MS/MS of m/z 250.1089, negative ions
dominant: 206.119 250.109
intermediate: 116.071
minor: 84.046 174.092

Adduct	[M-H]-
Neutral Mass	251.1158
Formula	C13H17NO4
Smiles	COC(C)(C)C(=O)NCc1cccc(C(=O)O)c1
Instrument	Bruker timsTOF Pro 2
Collision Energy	20 eV
Ccs	167.1
